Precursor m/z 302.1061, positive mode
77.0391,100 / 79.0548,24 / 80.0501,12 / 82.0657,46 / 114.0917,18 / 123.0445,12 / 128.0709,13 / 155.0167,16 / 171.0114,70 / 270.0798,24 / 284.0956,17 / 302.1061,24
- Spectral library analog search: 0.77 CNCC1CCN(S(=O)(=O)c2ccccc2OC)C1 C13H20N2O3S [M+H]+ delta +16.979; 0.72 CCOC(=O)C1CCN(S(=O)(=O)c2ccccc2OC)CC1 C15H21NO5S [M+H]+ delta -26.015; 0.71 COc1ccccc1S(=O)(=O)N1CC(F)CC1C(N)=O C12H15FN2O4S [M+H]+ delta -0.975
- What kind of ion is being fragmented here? [M+H]+
- Monoisotopic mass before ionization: 301.0984
- Formula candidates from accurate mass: C9H15F4N5S (+1.3 ppm), C13H19NO5S (+1.4 ppm), C11H21F2NO2S2 (+2.1 ppm), C10H20FNO6S (-2.4 ppm), C8H20ClN5O3S (+4.3 ppm); 39 CHNOPSFCl formulas within 10 ppm
- Write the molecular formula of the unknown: C13H19NO5S
- Identify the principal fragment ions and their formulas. 270.0798 C12H16NO4S+, 171.0114 C7H7O3S+, 82.0657 C5H8N+, 79.0548 C6H7+, 77.0391 C6H5+
- rdbe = 5
- SMILES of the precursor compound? N1(S(=O)(=O)c2ccccc2OC)CC(OC)CC1CO
- Instrument: Bruker timsTOF Pro 2
- CE: 20/40/60 eV combined
- Collision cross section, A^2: 159.1
